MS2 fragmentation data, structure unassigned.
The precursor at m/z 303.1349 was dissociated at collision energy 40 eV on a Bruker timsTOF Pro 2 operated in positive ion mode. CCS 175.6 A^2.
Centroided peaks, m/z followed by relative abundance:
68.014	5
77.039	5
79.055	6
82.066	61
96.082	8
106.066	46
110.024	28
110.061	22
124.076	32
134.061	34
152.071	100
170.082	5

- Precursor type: [M+H]+
- Formula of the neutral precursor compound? C16H18N2O4
- Structure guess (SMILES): Cc1ccc(C(=O)O)cc1NC(=O)c1nc(C(C)C)oc1C
